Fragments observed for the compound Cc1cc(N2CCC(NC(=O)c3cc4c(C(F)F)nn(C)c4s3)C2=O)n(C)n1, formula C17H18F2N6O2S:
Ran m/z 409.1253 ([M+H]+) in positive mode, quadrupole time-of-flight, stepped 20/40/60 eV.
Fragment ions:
409.127|100 124.087|52 215.010|33 150.104|12 152.119|5 95.061|3 96.069|3 242.057|3 83.061|2
CCS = 202.3
